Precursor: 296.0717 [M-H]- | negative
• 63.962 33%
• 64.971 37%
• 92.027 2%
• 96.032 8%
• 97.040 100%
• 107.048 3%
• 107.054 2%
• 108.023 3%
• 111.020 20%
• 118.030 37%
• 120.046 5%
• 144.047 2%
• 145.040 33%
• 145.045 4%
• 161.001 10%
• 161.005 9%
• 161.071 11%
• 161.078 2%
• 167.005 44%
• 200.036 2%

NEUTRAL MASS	297.0783
FORMULA	C12H15N3O4S
FRAGMENTS	167.005 C7H5NO2S-; 118.030 C7H4NO-; 97.040 C4H5N2O-; 64.971 HO2S-; 63.962 O2S-
SMILES	COc1ccc(CNS(=O)(=O)c2c(N)noc2C)cc1
NAME	3-amino-N-[(4-methoxyphenyl)methyl]-5-methyl-1,2-oxazole-4-sulfonamide
INSTRUMENT	Bruker timsTOF Pro 2
COLLISION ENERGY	40 eV
CCS	167.5
